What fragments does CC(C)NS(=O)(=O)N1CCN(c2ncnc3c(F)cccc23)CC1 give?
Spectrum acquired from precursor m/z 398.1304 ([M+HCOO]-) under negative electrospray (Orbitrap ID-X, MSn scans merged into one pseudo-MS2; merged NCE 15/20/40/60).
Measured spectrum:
- 142.041 = 6 C8H4N3-
- 161.052 = 22 C9H6FN2-
- 162.047 = 30 C8H5FN3-
- 175.055 = 7 C6H11N2O2S-
- 188.063 = 30 C10H7FN3-
- 231.105 = 79 C12H12FN4-
- 352.124 = 100 C15H19FN5O2S-
